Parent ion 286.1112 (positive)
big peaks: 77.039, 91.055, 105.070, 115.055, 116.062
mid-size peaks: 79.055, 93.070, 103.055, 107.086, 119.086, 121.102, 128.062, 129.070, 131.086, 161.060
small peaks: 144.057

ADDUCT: [M+H]+
CANDIDATE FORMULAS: C11H13F2N5O2 (+0.7 ppm), C13H19NO4S (+1.6 ppm), C11H21F2NOS2 (+2.3 ppm); 27 CHNOPSFCl formulas within 10 ppm
FORMULA: C13H19NO4S
FRAGMENTS: 116.062 C9H8+; 115.055 C9H7+; 91.055 C7H7+
SMILES: Cc1cc(C)c(S(=O)(=O)N(C)C)c(C)c1CC(=O)O
INSTRUMENT: Bruker timsTOF Pro 2
COLLISION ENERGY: 60 eV
CCS: 157.0
